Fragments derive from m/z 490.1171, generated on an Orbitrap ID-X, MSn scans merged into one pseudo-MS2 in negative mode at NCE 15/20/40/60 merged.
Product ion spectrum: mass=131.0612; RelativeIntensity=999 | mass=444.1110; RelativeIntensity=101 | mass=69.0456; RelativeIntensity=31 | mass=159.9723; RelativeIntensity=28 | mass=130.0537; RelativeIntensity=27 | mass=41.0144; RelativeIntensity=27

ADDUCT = [M+HCOO]-
FORMULA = C20H21Cl2N7O
SMILES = Cc1ccc(-n2nnnc2CN2CCN(C(=O)Nc3ccc(Cl)c(Cl)c3)CC2)cc1
